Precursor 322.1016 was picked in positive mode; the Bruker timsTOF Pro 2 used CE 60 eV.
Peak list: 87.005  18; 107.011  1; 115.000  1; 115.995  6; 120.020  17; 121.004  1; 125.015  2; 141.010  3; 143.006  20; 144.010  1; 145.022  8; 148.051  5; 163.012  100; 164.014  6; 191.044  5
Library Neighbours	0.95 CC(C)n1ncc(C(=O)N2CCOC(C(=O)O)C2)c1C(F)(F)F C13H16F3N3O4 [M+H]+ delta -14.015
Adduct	[M+H]+
Candidate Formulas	C15H16FN3O2S (-1.3 ppm), C12H14F3N3O4 (+2.1 ppm), C14H21ClFNO2S (-7.0 ppm), C11H12FN9S (+7.1 ppm), C9H18F3N3O4S (-8.4 ppm); 62 CHNOPSFCl formulas within 10 ppm
Formula	C12H14F3N3O4
Fragments	191.044 C7H6F3N2O+; 163.012 C5H2F3N2O+
Rdbe	6
Smiles	CCn1ncc(C(=O)N2CCOC(C(=O)O)C2)c1C(F)(F)F
Name	4-[1-ethyl-5-(trifluoromethyl)-1H-pyrazole-4-carbonyl]morpholine-2-carboxylic acid
